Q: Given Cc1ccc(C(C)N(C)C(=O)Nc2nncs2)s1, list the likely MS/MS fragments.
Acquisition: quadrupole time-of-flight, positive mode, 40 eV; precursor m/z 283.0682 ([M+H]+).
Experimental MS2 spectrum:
91.055:79 97.011:175[C5H5S+] 102.012:219[C2H4N3S+] 125.043:999[C7H9S+] 127.992:83[C3H2N3OS+]
